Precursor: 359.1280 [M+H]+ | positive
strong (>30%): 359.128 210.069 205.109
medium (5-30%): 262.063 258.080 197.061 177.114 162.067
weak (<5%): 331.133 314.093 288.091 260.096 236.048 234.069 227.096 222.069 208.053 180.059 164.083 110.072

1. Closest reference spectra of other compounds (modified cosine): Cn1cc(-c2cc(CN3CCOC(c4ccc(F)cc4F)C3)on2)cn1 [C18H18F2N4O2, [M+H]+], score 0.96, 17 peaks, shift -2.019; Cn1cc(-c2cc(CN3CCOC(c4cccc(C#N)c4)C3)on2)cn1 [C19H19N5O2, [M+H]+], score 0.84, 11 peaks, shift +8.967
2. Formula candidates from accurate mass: C18H19ClN4O2 (+3.0 ppm), C10H20F2N6O4S (-7.7 ppm), C18H16F2N4O2 (-9.5 ppm), C11H18N8O4S (+9.9 ppm); 96 CHNOPSFCl formulas within 10 ppm
3. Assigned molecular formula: C18H19ClN4O2
4. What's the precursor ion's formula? C18H20ClN4O2+
5. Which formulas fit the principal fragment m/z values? 331.133 C17H20ClN4O+, 262.063 C14H13ClNO2+, 210.069 C11H13ClNO+, 208.053 C11H11ClNO+, 205.109 C10H13N4O+
6. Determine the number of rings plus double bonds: 11
7. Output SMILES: Cn1cc(-c2cc(CN3CCOC(c4ccccc4Cl)C3)on2)cn1
8. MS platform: Bruker timsTOF Pro 2
9. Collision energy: 20 eV
10. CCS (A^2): 190.7
